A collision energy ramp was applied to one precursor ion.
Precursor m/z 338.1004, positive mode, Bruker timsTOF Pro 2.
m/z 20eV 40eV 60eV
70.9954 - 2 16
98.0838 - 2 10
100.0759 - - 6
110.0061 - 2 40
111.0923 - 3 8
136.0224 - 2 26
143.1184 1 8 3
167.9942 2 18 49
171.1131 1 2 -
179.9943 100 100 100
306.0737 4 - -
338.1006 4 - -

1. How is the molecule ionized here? [M+H]+
2. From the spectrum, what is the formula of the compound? C15H19N3O2S2
3. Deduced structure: COCCN1CCN(Cc2cnc(-c3cccs3)s2)CC1=O
